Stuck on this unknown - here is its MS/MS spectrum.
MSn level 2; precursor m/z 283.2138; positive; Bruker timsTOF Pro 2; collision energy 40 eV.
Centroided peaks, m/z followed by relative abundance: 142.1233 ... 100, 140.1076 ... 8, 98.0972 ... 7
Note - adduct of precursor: [M+H]+. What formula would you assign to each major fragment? 142.1233 C8H16NO+, 140.1076 C8H14NO+, 98.0972 C6H12N+. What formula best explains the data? C14H26N4O2. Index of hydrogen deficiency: 4. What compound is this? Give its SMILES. CCc1nc(CN(C)CC2CCN(CCO)CC2)no1.
